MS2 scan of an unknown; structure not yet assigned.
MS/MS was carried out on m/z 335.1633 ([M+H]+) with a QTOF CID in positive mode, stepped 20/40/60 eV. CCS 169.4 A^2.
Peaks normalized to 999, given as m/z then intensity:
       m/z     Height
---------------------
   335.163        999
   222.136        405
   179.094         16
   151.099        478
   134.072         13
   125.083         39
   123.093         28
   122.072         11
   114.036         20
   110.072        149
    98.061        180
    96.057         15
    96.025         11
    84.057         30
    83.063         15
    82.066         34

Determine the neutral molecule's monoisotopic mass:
334.1554
Provide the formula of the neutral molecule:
C15H19FN6O2
Molecular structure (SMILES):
C1(C(=O)NCCOc2ncccc2F)Cn2c(C)nnc2CN1C
